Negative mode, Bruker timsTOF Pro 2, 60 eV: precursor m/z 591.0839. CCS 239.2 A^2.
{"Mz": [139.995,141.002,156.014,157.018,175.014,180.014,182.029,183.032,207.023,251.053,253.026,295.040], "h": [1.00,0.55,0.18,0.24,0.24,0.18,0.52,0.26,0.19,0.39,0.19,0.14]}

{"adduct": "[2M-H]-", "neutral_mass": "296.0467", "formula": "C12H12N2O5S", "precursor_ion": "C24H23N4O10S2-", "groups": "carboxylic acid, sulfonamide, benzene ring", "smiles": "CC(NS(=O)(=O)c1ccc(C(=O)O)cc1)c1ccon1"}
